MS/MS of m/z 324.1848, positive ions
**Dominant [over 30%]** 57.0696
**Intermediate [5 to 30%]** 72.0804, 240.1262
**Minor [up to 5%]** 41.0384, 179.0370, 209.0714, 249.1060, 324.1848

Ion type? [M+H]+. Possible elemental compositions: C13H27FN3O3P (+0.4 ppm), C17H26ClN3O (+3.4 ppm), C16H26N3O2P (+3.9 ppm), C12H26FN5O2S (-5.0 ppm); 10 CHNOPSFCl formulas within 5 ppm. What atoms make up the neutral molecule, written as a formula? C17H26ClN3O. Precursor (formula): C17H27ClN3O+. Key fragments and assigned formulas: 240.1262 C12H19ClN3+; 72.0804 C4H10N+; 57.0696 C4H9+. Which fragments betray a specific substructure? 57.0696 = butyl cation. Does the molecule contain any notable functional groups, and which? amide, tertiary amine, aniline nitrogen, benzene ring, piperazine, aryl chloride. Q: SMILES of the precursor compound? CCN1CCN(c2c(Cl)cccc2NC(=O)C(C)(C)C)CC1. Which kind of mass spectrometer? Orbitrap ID-X. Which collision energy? NCE 45%.
